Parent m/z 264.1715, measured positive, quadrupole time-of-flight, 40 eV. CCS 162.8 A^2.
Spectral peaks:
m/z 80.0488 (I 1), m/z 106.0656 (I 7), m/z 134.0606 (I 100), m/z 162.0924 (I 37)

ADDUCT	[M+H]+
NEUTRAL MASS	263.1634
FORMULA	C14H21N3O2
SMILES	CCC(N)C(=O)NC1CCCOC1c1ccncc1
